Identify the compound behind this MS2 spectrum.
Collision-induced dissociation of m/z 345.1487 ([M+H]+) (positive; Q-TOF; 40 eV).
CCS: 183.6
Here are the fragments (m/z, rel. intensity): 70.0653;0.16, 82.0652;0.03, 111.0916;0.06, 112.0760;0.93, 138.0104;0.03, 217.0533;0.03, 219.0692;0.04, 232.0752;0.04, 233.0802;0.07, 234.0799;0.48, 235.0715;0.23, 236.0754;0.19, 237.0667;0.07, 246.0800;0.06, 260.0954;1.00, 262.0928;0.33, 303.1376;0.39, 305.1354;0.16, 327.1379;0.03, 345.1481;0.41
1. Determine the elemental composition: C18H21ClN4O
2. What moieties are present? amide, aniline nitrogen, benzene ring, piperazine, pyrimidine, aryl chloride
3. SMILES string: CC(=O)N1CCN(c2nc(-c3ccccc3Cl)nc(C)c2C)CC1
